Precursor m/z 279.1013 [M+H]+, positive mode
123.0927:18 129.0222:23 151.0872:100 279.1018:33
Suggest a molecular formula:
C13H15ClN4O
Which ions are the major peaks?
151.0872 C8H11N2O+, 129.0222 C5H6ClN2+, 123.0927 C7H11N2+
Key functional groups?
amide, pyridine, pyrazole, aryl chloride
Predicted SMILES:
Cc1nn(C)c(C)c1CC(=O)Nc1cc(Cl)ccn1
MS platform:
Bruker timsTOF Pro 2
Energy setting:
20 eV
CCS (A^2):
165.6
